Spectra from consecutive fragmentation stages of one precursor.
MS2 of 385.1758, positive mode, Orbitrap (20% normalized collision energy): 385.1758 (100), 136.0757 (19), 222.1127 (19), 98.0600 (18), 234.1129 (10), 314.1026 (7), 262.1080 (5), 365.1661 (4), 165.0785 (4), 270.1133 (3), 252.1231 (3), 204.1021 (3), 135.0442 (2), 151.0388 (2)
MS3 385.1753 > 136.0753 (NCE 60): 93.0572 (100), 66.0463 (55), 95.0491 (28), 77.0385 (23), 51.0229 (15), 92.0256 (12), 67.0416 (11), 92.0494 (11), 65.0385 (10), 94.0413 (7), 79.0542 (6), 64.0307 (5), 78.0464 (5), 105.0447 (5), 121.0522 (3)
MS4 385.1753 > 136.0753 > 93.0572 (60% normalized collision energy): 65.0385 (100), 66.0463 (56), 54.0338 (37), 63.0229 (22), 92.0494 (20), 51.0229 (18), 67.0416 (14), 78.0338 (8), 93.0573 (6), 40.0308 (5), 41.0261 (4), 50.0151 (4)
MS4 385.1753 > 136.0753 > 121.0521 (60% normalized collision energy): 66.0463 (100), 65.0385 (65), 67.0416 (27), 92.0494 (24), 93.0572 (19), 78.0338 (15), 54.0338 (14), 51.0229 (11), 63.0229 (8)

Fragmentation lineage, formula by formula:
C21H25N2O5+ -(C13H15NO4)-> C8H10NO+ -(C2H3O)-> C6H7N+
C21H25N2O5+ -(C13H15NO4)-> C8H10NO+ -(CH3)-> C7H7NO+
ADDUCT: [M+H]+
FORMULA: C21H24N2O5
SMILES: c1cc(NC(=O)COc2ccc(C(=O)N3CCCC3)cc2OC)ccc1OC
